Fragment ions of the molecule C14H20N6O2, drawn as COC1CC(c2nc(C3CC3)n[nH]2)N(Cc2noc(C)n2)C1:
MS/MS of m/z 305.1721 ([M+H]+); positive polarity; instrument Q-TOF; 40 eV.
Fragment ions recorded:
-----
86.0606 ... 0.52 C4H8NO+
110.0723 ... 0.26 C5H8N3+
122.0722 ... 1.00 C6H8N3+
136.0879 ... 0.81 C7H10N3+
160.0879 ... 0.86 C9H10N3+
189.1146 ... 0.53 C10H13N4+
196.1090 ... 0.38 C9H14N3O2+
221.1405 ... 0.57 C11H17N4O+
-----
CCS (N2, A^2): 172.1
